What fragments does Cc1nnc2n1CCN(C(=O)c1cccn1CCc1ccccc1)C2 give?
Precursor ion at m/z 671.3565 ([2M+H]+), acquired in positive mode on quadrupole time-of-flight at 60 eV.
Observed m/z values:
131.050 3
165.077 6 C7H9N4O+
170.097 5 C12H12N+
198.092 48 C13H12NO+
336.182 100 C19H22N5O+
